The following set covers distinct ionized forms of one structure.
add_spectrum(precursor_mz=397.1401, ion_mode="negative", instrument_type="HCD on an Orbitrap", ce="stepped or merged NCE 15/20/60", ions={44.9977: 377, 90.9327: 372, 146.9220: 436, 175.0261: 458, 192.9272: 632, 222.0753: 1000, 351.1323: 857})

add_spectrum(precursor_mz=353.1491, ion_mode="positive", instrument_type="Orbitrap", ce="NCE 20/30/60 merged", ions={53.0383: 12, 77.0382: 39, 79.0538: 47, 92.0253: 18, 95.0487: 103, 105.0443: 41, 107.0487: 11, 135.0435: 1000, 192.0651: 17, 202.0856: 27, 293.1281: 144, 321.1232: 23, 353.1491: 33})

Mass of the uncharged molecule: 352.1419 from 397.1401 as [M+HCOO]-; 352.1418 from 353.1491 as [M+H]+.
formula	C20H20N2O4
fragments	from the [M+H]+ precursor, 293.1281 C18H17N2O2+, 135.0435 C8H7O2+, 95.0487 C6H7O+, 79.0538 C6H7+, 77.0382 C6H5+
smiles	COC(=O)C(Cc1c[nH]c2ccccc12)NC(=O)c1ccccc1OC
